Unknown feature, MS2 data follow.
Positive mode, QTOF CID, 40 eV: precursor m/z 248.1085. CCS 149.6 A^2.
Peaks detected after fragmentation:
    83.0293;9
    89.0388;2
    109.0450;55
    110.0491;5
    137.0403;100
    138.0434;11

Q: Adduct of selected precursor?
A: [M+H-NH3]+
Q: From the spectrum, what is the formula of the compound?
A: C14H17FN2O2
Q: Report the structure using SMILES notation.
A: NC(=O)C1CCCN(C(=O)c2cc(C)ccc2F)C1
